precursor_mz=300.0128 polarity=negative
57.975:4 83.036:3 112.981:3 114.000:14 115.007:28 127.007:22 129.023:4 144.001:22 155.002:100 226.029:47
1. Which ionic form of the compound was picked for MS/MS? [M-H]-
2. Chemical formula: C10H9ClFN5OS
3. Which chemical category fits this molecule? Benzene and substituted derivatives / Anilides
4. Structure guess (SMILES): Nc1nc(SCC(=O)Nc2ccc(F)c(Cl)c2)n[nH]1
5. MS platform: Orbitrap ID-X
6. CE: NCE 30
